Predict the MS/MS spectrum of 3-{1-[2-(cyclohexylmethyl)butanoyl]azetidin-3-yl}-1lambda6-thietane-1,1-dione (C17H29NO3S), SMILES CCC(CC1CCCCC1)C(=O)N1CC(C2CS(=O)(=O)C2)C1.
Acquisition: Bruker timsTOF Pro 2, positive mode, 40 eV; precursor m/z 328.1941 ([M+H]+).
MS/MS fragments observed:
**Large [30-100%]** 81.071 83.086 95.086 97.102 264.233 328.195
**Medium [5-30%]** 79.055 82.066 98.097 137.133 152.107 162.059
**Small [0-5%]** 93.072
CCS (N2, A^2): 182.5
